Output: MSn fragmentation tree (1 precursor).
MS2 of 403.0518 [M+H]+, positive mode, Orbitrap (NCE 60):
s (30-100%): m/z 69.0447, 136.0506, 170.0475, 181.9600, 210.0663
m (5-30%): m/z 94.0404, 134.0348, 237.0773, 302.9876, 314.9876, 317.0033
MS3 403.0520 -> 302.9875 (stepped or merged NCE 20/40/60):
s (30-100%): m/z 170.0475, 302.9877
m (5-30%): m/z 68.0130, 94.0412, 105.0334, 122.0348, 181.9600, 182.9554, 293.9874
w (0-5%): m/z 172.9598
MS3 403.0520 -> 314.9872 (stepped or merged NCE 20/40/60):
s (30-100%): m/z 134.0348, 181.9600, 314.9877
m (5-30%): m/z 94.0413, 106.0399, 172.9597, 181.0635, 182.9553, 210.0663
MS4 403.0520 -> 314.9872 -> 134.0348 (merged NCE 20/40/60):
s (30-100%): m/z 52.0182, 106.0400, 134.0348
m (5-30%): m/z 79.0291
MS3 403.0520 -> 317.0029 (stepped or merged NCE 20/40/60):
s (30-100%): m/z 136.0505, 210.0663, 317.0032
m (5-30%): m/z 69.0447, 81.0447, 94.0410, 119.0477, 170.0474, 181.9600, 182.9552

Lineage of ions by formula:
C16H16BrN6O2+ -(C3H8N2O)-> C13H8BrN4O+ -(C7H4BrN)-> C6H4N3O+
Question: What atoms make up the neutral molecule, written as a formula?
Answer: C16H15BrN6O2
Question: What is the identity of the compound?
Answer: 2-(4-{[6-(2-bromophenoxy)pyrimidin-4-yl]amino}-1H-pyrazol-1-yl)-N-methylacetamide
Question: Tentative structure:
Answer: O(c1cc(Nc2cnn(CC(=O)NC)c2)ncn1)c1ccccc1Br
